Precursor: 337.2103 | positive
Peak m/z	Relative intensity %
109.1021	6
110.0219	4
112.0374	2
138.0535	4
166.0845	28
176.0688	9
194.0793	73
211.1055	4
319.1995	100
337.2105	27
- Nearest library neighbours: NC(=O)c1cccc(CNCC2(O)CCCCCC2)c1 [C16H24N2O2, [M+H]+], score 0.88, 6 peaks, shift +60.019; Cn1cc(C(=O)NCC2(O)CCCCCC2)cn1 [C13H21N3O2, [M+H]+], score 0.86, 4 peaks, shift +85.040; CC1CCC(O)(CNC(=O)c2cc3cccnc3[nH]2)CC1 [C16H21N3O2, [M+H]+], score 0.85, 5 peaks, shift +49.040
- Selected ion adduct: [M+H]+
- Exact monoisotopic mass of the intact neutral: 336.2025
- Formula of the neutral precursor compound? C16H27F3N2O2
- Exercise: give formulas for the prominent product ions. 319.1995 C16H26F3N2O+, 194.0793 C8H11F3NO+, 176.0688 C8H9F3N+, 166.0845 C7H11F3N+, 109.1021 C8H13+
- Loss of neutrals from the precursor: H2O (water) to 319.1995
- What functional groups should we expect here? amide, alcohol, tertiary amine, piperidine, trifluoromethyl
- Output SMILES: O=C(NCC1(O)CCCCCC1)C1CCN(CC(F)(F)F)CC1
- Which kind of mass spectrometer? Bruker timsTOF Pro 2
- Collision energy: stepped 20/40/60 eV
- CCS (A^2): 179.6
